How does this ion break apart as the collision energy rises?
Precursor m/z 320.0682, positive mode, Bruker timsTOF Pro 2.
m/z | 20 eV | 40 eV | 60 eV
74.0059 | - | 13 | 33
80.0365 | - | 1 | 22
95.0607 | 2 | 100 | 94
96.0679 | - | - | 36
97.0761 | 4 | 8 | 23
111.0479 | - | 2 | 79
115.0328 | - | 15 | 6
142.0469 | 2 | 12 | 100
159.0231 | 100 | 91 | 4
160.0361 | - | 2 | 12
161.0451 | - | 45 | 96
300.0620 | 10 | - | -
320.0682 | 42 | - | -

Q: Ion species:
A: [M+H]+
Q: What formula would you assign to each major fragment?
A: 300.0620 C12H12F2N3O2S+; 160.0361 C7H5F3N+; 159.0231 C5H7N2O2S+; 115.0328 C4H7N2S+; 97.0761 C5H9N2+; 96.0679 C5H8N2+; 95.0607 C5H7N2+; 80.0365 C4H4N2+
Q: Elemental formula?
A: C12H12F3N3O2S
Q: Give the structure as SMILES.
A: Cc1nc(S(=O)(=O)Nc2ccc(C(F)(F)F)cc2)cn1C
Q: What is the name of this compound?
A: 1,2-dimethyl-N-[4-(trifluoromethyl)phenyl]-1H-imidazole-4-sulfonamide
